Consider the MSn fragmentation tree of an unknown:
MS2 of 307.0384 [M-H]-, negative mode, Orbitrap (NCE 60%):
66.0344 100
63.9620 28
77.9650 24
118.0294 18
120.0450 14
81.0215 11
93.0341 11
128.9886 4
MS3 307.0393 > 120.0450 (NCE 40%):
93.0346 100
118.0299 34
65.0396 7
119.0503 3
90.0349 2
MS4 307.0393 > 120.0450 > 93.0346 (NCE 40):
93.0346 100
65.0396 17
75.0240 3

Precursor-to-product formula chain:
C13H11N2O5S- -(C6H5NO4S)-> C7H6NO- -(CHN)-> C6H5O-
Formula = C13H12N2O5S
Smiles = c1cccc2c1C(NS(=O)(=O)c1c[nH]c(C(=O)O)c1)CO2
